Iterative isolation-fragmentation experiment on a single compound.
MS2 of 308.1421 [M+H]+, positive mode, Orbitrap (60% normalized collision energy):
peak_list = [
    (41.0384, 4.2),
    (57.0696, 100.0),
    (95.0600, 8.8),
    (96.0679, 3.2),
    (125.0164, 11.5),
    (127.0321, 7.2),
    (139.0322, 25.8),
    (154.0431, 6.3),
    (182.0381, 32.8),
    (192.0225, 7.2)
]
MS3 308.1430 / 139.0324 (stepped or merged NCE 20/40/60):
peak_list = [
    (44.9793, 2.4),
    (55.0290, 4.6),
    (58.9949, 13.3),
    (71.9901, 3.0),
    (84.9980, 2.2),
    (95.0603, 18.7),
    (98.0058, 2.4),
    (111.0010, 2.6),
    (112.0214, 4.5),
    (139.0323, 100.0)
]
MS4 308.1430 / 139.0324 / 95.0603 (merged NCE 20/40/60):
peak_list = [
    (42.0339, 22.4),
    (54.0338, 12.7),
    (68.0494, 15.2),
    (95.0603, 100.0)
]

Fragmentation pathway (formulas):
C15H22N3O2S+, minus C9H15NO2 gives C6H7N2S+, minus CS gives C5H7N2+
{"formula": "C15H21N3O2S", "smiles": "CCCC(CCC)C(=O)Nc1c(C)nc2sccn2c1=O"}
